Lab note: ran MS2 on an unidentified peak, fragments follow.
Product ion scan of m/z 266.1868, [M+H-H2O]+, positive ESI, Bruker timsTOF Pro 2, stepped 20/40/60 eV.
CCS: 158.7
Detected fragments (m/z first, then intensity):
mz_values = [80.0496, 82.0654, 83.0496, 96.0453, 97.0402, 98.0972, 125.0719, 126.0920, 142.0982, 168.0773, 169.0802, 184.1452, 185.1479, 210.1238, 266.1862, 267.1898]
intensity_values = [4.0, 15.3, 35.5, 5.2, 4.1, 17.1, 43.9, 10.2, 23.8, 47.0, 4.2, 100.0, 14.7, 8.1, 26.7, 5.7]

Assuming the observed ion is [M+H-H2O]+, M is 266.1868 + 17.0033 = 283.1901 Da.
Within 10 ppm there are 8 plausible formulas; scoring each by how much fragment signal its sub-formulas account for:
C14H25N3O3 +1.8 ppm, 93%
C9H26ClN7O +4.8 ppm, 21%
C8H26N7O2P +5.4 ppm, 76%
Best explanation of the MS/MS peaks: C14H25N3O3 (+1.8 ppm, RDBE 4).
Breaking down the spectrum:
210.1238 C10H16N3O2+, loss of C4H8
184.1452 C9H18N3O+, loss of C5H6O
168.0773 C7H10N3O2+, loss of C7H14
142.0982 C6H12N3O+, loss of C8H12O
126.0920 C7H12NO+, loss of C7H12N2O
125.0719 C6H9N2O+, loss of C8H15NO
98.0972 C6H12N+, loss of C8H12N2O2
83.0496 C5H7O+, loss of C9H17N3O
82.0654 C5H8N+, loss of C9H16N2O2
Result: (3aR,7aS)-5-(3-hydroxy-3-methylbutanoyl)-1-(propan-2-yl)-octahydro-1H-imidazo[4,5-c]pyridin-2-one | C14H25N3O3 | CC(C)(O)CC(=O)N1CCC2C(C1)NC(=O)N2C(C)C
